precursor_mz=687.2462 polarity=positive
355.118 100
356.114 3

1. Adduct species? [2M+Na]+
2. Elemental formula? C19H16N4O2
3. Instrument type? Bruker timsTOF Pro 2
4. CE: 20 eV
5. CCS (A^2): 257.0
